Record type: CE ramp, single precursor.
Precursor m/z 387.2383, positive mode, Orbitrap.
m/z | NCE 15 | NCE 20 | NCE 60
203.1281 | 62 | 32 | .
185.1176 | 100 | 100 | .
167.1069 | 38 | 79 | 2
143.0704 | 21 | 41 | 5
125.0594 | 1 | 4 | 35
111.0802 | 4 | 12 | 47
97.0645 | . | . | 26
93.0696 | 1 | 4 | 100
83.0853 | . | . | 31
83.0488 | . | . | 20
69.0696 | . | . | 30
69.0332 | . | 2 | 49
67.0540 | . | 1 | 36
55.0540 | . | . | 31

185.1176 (C10H17O3+) rules the low-energy spectrum, and 93.0696 (C7H9+) rules the high-energy one.
ADDUCT: [M+H]+
FRAGMENTS: 203.1281 C10H19O4+, 185.1176 C10H17O3+, 167.1069 C10H15O2+, 143.0704 C7H11O3+, 125.0594 C7H9O2+, 111.0802 C7H11O+, 97.0645 C6H9O+, 93.0696 C7H9+
FORMULA: C20H34O7
NAME: 2-[5-[2-[2-[5-(2-hydroxypropyl)oxolan-2-yl]propanoyloxy]propyl]oxolan-2-yl]propanoic acid
SMILES: CC(O)CC1CCC(C(C)C(=O)OC(C)CC2CCC(C(C)C(=O)O)O2)O1
